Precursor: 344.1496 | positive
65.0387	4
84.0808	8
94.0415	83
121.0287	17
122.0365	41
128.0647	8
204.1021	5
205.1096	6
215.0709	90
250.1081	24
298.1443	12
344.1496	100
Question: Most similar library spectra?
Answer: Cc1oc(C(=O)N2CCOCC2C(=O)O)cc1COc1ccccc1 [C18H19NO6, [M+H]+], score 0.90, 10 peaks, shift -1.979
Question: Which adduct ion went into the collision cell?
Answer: [M+H]+
Question: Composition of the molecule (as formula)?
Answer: C19H21NO5
Question: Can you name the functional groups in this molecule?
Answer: carboxylic acid; amide; benzene ring; pyrrolidine; furan
Question: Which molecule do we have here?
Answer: 3-methyl-1-[5-methyl-4-(phenoxymethyl)furan-2-carbonyl]pyrrolidine-3-carboxylic acid
Question: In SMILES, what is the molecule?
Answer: Cc1oc(C(=O)N2CCC(C)(C(=O)O)C2)cc1COc1ccccc1
Question: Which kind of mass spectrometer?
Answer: Bruker timsTOF Pro 2
Question: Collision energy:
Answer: 20/40/60 eV combined
Question: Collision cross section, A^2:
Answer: 186.0
